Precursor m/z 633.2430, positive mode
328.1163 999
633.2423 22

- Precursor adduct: [2M+Na]+
- Calc. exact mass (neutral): 305.1263
- what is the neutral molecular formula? C16H19NO5
- Instrument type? Bruker timsTOF Pro 2
- Collision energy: 20 eV
- Collision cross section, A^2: 253.5
